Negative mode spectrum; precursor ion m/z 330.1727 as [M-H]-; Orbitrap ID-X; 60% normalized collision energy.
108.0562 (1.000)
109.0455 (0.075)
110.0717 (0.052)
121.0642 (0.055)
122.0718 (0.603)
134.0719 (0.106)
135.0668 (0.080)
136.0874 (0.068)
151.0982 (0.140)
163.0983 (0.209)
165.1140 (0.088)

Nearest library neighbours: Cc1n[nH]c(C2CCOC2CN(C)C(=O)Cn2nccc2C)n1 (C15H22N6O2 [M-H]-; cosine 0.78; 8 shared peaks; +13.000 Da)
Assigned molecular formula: C17H22FN5O
For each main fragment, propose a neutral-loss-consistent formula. 165.1140 C8H13N4-; 163.0983 C8H11N4-; 151.0982 C7H11N4-; 135.0668 C6H7N4-; 134.0719 C7H8N3-; 122.0718 C6H8N3-; 109.0455 C7H6F-; 108.0562 C5H6N3-
Translate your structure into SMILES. Cc1nc(C2CCN(CC(=O)NCc3ccc(C)c(F)c3)C2)n[nH]1
